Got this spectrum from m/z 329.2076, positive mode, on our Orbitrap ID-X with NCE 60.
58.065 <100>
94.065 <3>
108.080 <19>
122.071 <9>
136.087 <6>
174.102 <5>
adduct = [M+H]+
neutral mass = 328.2012
candidate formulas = C17H32N2S2 (-1.1 ppm), C17H24N6O (-2.5 ppm), C19H27F3O (-3.3 ppm); 13 CHNOPSFCl formulas within 5 ppm
formula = C17H24N6O
precursor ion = C17H25N6O+
fragments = 174.102 C10H12N3+; 136.087 C7H10N3+; 122.071 C6H8N3+; 108.080 C7H10N+; 58.065 C3H8N+
rdbe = 9
smiles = Cc1ccc(N2CC3CN(Cc4nc(C(C)C)no4)CC3C2)nn1
